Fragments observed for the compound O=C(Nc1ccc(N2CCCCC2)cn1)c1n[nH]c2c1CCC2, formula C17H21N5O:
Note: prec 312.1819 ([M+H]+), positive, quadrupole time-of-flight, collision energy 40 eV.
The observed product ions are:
	77.040  2.6
	95.061  3.7
	96.068  2.0
	119.061  2.4
	133.077  5.0
	134.097  10.6
	135.056  100.0
	161.108  45.6
	176.119  2.9
	177.126  4.2
	178.134  54.7
	179.133  6.1
	204.114  2.8
	294.172  23.9
	312.183  3.6
